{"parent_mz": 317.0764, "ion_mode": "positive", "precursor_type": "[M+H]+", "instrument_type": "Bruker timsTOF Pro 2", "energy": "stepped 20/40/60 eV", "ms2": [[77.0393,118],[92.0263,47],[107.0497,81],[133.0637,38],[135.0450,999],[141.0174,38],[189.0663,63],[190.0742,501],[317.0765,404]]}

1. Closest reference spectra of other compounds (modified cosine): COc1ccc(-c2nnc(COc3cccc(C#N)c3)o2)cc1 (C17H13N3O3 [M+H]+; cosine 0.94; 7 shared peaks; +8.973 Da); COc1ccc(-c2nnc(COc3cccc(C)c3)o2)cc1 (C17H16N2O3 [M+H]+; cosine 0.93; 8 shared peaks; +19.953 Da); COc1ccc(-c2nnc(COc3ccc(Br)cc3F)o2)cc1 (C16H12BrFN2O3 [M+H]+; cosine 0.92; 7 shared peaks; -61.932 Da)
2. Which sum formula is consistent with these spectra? C16H13FN2O2S
3. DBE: 11
4. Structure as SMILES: COc1ccc(-c2nnc(CSc3ccc(F)cc3)o2)cc1
